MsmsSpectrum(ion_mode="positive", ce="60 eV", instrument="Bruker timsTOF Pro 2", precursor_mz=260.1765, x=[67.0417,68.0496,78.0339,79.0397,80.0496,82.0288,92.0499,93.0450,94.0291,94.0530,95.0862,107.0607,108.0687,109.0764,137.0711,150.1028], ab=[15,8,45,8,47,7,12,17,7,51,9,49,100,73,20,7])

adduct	[M+H]+
formula	C15H21N3O
groups	amide; aniline nitrogen; pyridine; pyrrolidine
smiles	CNc1cc(C(=O)N2CC3CCCCC3C2)ccn1
